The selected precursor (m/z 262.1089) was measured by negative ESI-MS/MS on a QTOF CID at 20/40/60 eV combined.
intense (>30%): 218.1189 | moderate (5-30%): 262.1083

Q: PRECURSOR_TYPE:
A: [M-H]-
Q: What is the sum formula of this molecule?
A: C14H17NO4
Q: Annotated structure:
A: CC1(C)OCCC1NC(=O)c1ccc(C(=O)O)cc1
Q: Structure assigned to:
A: 4-[(2,2-dimethyloxolan-3-yl)carbamoyl]benzoic acid
